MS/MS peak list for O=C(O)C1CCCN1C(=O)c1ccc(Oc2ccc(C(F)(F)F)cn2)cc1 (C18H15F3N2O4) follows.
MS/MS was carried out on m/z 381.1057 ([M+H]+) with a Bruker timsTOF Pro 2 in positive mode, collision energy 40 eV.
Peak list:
#Ion m/z|INTENSITY
238.0480|0.45
266.0432|1.00
